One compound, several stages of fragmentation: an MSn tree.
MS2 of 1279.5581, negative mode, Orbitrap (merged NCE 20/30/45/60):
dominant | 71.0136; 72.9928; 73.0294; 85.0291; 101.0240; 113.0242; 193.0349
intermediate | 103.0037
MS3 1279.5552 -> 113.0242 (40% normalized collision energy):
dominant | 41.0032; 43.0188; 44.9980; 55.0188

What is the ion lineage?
C59H91O30- -(C54H86O27)-> C5H5O3-
{"adduct": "[M-H]-", "formula": "C59H92O30", "smiles": "CC1OC(OC(=O)C23CCC4(C)C(=CCC5C6(C)CC(O)C(OC7OC(C(=O)O)C(O)C(O)C7O)C(C)(C(=O)O)C6CCC54C)C2CC(C)(C)CC3O)C(OC2OC(C)C(O)C(OC3OCC(O)(CO)C3OC3OC(CO)C(O)C(O)C3O)C2O)C(O)C1O"}
